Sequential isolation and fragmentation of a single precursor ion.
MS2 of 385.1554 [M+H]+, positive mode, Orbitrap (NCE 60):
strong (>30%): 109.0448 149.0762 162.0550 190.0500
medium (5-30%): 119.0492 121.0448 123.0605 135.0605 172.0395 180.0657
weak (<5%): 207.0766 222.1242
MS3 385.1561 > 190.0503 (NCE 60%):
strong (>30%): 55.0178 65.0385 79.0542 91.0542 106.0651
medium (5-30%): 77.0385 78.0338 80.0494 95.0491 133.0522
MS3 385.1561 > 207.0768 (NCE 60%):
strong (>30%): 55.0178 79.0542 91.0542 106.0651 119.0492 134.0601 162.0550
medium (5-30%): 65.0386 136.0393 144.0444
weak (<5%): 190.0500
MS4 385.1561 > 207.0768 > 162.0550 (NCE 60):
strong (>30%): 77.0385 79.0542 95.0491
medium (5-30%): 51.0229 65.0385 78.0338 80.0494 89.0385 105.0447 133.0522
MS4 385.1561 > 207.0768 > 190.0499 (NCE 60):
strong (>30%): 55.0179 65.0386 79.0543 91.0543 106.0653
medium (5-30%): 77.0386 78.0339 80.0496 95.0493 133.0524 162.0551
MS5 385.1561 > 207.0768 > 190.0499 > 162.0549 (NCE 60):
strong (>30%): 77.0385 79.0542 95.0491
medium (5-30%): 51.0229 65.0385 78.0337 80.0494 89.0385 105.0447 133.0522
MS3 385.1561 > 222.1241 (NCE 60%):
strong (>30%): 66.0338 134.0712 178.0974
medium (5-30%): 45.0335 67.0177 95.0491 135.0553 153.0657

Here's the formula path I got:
C21H22FN2O4+ -(C11H14FNO)-> C10H8NO3+
C21H22FN2O4+ -(C11H11FO)-> C10H11N2O3+ -(CH3NO)-> C9H8NO2+
C21H22FN2O4+ -(C11H11FO)-> C10H11N2O3+ -(H3N)-> C10H8NO3+ -(CO)-> C9H8NO2+
Q: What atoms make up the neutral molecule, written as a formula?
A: C21H21FN2O4
Q: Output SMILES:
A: CC1Oc2c(cccc2C(=O)NC2(c3ccc(F)cc3)CCOCC2)NC1=O
